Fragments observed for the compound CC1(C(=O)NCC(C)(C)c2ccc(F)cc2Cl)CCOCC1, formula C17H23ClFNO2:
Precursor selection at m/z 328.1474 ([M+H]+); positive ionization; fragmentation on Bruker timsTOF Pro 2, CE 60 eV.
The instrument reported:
+++ (> 30 %) at m/z 143.0067.
++ (5–30 %) at m/z 79.0550 / 81.0707 / 107.0296.
+ (≤ 5 %) at m/z 99.0811 / 108.0373 / 116.9911 / 157.0219.
